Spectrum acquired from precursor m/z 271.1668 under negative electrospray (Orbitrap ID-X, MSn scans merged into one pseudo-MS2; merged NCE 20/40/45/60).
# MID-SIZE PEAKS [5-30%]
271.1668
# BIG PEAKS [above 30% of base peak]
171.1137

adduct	[M-H]-
formula	C13H24N2O4
fragments	171.1137 C8H15N2O2-
smiles	CC(C)(C)OC(=O)N1CCC(CC(N)C(=O)O)CC1
